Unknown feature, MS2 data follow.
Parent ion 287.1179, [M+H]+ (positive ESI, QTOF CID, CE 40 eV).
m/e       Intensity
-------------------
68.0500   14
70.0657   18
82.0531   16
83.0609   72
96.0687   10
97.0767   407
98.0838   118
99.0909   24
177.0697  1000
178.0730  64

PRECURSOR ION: C11H19N4O3S+
FRAGMENTS: 177.0697 C6H13N2O2S+, 97.0767 C5H9N2+, 83.0609 C4H7N2+
FORMULA: C11H18N4O3S
RDBE: 5
GROUPS: tertiary amine; sulfonamide; piperazine
SMILES: CS(=O)(=O)N1CCN(Cc2noc(C3CC3)n2)CC1
NAME: 1-[(5-cyclopropyl-1,2,4-oxadiazol-3-yl)methyl]-4-methanesulfonylpiperazine
